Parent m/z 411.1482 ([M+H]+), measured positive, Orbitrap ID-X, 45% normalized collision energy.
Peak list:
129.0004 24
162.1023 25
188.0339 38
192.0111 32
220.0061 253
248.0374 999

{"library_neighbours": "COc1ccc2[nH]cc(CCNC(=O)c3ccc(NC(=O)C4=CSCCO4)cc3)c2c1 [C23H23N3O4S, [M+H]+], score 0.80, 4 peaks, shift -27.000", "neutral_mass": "410.1413", "candidate_formulas": "C21H22N4O3S (-0.8 ppm), C19H16F2N8O (-1.4 ppm), C11H27ClN4O10 (-1.6 ppm), C14H28ClN6O2PS (-2.8 ppm); 88 CHNOPSFCl formulas within 5 ppm", "formula": "C21H22N4O3S", "smiles": "O=C(Nc1cccc(C(=O)N2CCN(c3ccccn3)CC2)c1)C1=CSCCO1", "name": "N-{3-[4-(PYRIDIN-2-YL)PIPERAZINE-1-CARBONYL]PHENYL}-5,6-DIHYDRO-1,4-OXATHIINE-2-CARBOXAMIDE"}
